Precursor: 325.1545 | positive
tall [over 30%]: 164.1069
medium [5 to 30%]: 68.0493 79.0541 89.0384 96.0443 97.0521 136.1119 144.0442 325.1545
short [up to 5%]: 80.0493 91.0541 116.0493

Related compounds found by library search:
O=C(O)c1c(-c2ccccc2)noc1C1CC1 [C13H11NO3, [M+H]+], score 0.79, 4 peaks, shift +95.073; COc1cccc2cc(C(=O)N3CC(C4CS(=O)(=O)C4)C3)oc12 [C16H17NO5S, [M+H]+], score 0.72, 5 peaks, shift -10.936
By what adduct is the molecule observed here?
[M+H]+
Give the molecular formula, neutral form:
C19H20N2O3
Assign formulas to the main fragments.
164.1069 C10H14NO+, 144.0442 C9H6NO+, 136.1119 C9H14N+, 96.0443 C5H6NO+, 68.0493 C4H6N+
Compound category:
Organoheterocyclic compounds > Indoles and derivatives > Indolecarboxylic acids and derivatives
Structure, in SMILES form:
O=C(OC1CC2CC3CC(C1)N2CC3=O)c1c[nH]c2ccccc12
Name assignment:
dolasetron
Which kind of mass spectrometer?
Orbitrap ID-X, MSn scans merged into one pseudo-MS2
Which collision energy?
NCE 20/40/45/60 merged
